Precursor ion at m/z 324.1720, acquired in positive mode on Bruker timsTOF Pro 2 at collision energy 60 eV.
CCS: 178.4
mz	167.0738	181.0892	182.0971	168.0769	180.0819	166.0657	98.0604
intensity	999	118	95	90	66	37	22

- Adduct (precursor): [M+H]+
- What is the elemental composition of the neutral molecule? C19H21N3O2
- SMILES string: Cc1cccc(C(NC(=O)CN2CCCC2=O)c2ccccn2)c1
- Chemical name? N-[(3-methylphenyl)(pyridin-2-yl)methyl]-2-(2-oxopyrrolidin-1-yl)acetamide
